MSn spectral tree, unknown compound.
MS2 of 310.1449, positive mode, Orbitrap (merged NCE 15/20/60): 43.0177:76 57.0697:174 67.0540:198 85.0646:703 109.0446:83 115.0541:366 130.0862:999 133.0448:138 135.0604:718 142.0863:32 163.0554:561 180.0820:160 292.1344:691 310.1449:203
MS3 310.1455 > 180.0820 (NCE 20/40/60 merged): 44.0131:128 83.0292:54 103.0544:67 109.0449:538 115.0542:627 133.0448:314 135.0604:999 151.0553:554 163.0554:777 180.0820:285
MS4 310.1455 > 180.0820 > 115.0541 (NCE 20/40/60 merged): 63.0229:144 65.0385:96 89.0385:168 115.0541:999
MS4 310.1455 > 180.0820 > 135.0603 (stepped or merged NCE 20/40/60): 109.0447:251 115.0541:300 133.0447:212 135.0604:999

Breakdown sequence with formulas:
C16H21FNO4+ -(C6H10O3)-> C10H11FNO+ -(CH4FNO)-> C9H7+
C16H21FNO4+ -(C6H10O3)-> C10H11FNO+ -(CH3NO)-> C9H8F+
Which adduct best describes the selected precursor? [M+H]+. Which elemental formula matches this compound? C16H20FNO4. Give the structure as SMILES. O=C(O)C(CNC(=O)C1CCCCO1)Cc1cccc(F)c1.
